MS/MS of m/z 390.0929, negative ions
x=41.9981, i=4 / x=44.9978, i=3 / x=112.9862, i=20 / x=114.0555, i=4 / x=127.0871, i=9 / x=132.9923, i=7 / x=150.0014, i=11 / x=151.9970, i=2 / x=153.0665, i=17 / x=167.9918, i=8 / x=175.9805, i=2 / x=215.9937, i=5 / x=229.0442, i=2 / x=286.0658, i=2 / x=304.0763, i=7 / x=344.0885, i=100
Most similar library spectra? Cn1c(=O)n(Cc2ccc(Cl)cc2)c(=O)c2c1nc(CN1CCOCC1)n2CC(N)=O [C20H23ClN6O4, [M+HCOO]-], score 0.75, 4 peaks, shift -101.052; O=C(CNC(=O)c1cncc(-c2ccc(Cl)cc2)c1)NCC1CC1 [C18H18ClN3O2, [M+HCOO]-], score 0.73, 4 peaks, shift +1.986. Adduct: [M+HCOO]-. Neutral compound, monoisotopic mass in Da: 345.0959. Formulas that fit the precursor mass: C10H24N3O4PS2 (+0.3 ppm), C8H18F2N7O2PS (-0.4 ppm), C10H20ClN3O8 (+2.3 ppm), C14H17F2N3O3S (-3.4 ppm), C15H21FNO3PS (-4.9 ppm); 42 CHNOPSFCl formulas within 5 ppm. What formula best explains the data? C14H17F2N3O3S. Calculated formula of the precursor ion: C15H18F2N3O5S-. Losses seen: CH2O2 (formic acid from the adduct) to 344.0885. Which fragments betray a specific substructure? 41.9981 = cyanate. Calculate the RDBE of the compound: 7. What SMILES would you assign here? CNC(=O)C1CCCN1C(=O)CNC(=O)c1ccsc1C(F)F. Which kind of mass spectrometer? Orbitrap ID-X. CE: merged NCE 15/20/60.
